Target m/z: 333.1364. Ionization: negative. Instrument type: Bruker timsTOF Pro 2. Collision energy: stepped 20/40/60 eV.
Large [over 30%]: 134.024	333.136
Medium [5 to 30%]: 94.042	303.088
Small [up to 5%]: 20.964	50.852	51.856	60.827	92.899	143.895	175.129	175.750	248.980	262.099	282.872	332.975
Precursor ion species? [M-H]-. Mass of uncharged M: 334.1430. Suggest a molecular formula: C19H18N4O2. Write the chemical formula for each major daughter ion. 303.088 C17H11N4O2-; 134.024 C7H4NO2-; 94.042 C4H4N3-. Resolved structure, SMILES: c1(NC(=O)c2cccc(Nc3cnccn3)c2)cccc(OCC)c1.
